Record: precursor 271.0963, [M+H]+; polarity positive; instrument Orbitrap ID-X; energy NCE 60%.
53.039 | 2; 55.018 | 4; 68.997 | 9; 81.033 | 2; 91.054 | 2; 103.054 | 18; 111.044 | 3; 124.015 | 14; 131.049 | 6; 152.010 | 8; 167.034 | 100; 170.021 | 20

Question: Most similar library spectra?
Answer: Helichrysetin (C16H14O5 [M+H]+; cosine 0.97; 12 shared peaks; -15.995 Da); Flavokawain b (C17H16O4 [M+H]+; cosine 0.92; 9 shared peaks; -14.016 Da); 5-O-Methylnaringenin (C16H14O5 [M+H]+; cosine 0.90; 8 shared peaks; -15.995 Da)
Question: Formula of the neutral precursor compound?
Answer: C16H14O4
Question: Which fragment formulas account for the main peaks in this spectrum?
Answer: 167.034 C8H7O4+, 152.010 C7H4O4+, 124.015 C6H4O3+, 103.054 C8H7+, 68.997 C3HO2+
Question: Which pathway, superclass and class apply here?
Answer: Shikimates and Phenylpropanoids; Flavonoids
Question: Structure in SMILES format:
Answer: COc1cc(O)cc2c1C(=O)CC(c1ccccc1)O2
Question: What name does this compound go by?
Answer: Alpinetin
Question: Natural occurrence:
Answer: Boesenbergia rotunda, Alpinia mutica, among others
